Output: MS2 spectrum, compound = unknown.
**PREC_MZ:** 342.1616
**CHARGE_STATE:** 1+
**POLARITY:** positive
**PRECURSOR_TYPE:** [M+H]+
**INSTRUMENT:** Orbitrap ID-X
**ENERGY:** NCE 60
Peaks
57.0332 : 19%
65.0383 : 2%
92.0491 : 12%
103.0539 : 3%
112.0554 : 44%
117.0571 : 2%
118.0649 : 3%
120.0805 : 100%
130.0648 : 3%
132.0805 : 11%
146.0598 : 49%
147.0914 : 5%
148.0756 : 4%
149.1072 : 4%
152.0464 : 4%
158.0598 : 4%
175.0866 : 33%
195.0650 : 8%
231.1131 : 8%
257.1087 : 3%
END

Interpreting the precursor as [M+H]+ gives M = 342.1616 - 1.0073, i.e. 341.1543 Da.
Against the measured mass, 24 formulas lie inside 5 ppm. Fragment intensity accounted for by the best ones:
C19H20FN3O2 +1.1 ppm, 97%
C16H21F2N3O3 -2.3 ppm, 99%
C17H25FNO3P -3.8 ppm, 81%
C22H19N3O +4.4 ppm, 80%
C11H19N9O4 -4.9 ppm, 83%
Tied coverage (C19H20FN3O2 / C16H21F2N3O3). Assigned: C19H20FN3O2 | +1.1 ppm | RDBE 11
Working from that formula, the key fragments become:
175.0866 C10H11N2O+, loss of C9H10FNO
146.0598 C9H8NO+, loss of C10H13FN2O
120.0805 C8H10N+, loss of C11H11FN2O2
112.0554 C6H7FN+, loss of C13H14N2O2
57.0332 C3H5O+, loss of C16H16FN3O
The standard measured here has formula C19H20FN3O2 and structure CCC(=O)N1CCc2ccc(NC(=O)Nc3ccccc3F)cc2C1.
